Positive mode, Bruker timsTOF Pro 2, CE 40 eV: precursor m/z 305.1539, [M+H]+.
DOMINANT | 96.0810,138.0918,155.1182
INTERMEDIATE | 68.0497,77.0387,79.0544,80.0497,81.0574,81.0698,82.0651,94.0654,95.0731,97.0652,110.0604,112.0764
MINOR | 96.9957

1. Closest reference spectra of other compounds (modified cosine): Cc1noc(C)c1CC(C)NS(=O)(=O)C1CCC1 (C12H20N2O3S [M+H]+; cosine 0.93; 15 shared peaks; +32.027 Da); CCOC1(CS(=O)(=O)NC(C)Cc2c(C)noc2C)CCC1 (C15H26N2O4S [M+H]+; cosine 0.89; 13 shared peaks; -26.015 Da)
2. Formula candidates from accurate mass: C13H22ClFN4O (0.0 ppm), C21H20O2 (+1.0 ppm), C16H23F3S (-2.1 ppm), C13H24N2O4S (+3.1 ppm), C13H25ClN4S (-7.3 ppm); 28 CHNOPSFCl formulas within 10 ppm
3. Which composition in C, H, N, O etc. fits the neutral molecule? C13H24N2O4S
4. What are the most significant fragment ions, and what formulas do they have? 155.1182 C8H15N2O+; 138.0918 C8H12NO+; 96.0810 C6H10N+; 95.0731 C6H9N+; 81.0574 C5H7N+
5. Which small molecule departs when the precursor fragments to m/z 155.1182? C5H10O3S
6. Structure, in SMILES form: Cc1onc(C)c1CC(C)NS(=O)(=O)CC(CC)OC
7. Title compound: N-[1-(3,5-dimethyl-1,2-oxazol-4-yl)propan-2-yl]-2-methoxybutane-1-sulfonamide
